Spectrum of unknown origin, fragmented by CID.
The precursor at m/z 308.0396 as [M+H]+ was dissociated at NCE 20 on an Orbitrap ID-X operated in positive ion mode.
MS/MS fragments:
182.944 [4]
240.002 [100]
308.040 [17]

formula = C13H14BrN3O
groups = amide, benzene ring, imidazole, aryl bromide
smiles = O=C(NCCCn1ccnc1)c1cccc(Br)c1
